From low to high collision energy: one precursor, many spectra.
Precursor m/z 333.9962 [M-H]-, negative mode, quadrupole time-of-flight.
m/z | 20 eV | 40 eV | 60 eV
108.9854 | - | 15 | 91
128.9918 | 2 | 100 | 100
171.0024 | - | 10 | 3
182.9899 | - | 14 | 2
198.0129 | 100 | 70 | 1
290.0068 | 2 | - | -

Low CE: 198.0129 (C9H6ClFNO-) most intense. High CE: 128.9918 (C6H3ClF-) most intense.
- what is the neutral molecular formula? C12H11ClFNO5S
- What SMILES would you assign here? O=C(O)C1CS(=O)(=O)CCN1C(=O)c1ccc(Cl)c(F)c1
